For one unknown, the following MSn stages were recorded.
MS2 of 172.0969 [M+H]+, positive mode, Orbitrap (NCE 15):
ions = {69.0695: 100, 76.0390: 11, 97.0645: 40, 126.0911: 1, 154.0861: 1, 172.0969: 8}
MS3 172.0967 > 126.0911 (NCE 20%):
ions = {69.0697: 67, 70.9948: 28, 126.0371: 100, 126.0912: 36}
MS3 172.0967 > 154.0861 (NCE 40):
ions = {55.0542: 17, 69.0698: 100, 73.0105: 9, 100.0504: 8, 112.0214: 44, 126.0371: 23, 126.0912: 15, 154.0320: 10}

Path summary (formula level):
C8H14NO3+ -(CH2O2)-> C7H12NO+
C8H14NO3+ -(H2O)-> C8H12NO2+
{"formula": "C8H13NO3", "smiles": "O=C(O)CNC(=O)C1CCCC1"}
